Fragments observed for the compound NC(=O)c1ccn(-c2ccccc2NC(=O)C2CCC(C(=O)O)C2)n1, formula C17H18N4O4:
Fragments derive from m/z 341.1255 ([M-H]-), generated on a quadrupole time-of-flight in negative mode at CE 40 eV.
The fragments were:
95.0492 6
117.0465 100
131.0608 21
139.0412 27
158.0724 71
201.0778 20
